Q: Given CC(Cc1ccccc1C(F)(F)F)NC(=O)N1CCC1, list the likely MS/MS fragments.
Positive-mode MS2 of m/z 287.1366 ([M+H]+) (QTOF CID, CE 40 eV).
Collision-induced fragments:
m/z|интенсивность
84.0449|23
101.0713|4
109.0449|8
115.0543|4
116.0499|23
117.0705|11
127.0546|19
127.0867|2
135.0482|3
143.0737|4
144.0814|100
146.0533|9
147.0608|77
159.0422|97
164.0873|98
167.0668|4
CCS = 155.5
